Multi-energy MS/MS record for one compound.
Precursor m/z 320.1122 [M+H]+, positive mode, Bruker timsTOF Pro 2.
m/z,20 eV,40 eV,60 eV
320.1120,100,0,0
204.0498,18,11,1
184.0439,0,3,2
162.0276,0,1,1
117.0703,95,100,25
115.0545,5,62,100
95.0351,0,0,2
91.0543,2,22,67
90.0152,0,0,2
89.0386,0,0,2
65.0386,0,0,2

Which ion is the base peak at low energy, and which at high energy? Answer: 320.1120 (C15H13F3N5+) and 115.0545 (C9H7+), respectively.
1. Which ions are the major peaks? 204.0498 C6H5F3N5+; 117.0703 C9H9+; 115.0545 C9H7+; 91.0543 C7H7+
2. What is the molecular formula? C15H12F3N5
3. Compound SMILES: FC(F)(F)c1cc(NCC2Cc3ccccc32)n2ncnc2n1
4. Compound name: N-({bicyclo[4.2.0]octa-1,3,5-trien-7-yl}methyl)-5-(trifluoromethyl)-[1,2,4]triazolo[1,5-a]pyrimidin-7-amine
